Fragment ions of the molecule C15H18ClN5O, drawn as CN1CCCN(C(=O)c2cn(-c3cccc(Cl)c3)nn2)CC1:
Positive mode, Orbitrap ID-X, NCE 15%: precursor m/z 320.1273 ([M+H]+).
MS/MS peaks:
mz:113.071 int:7 (C5H9N2O+)
mz:113.107 int:25 (C6H13N2+)
mz:180.021 int:11
mz:320.127 int:100 (C15H19ClN5O+)
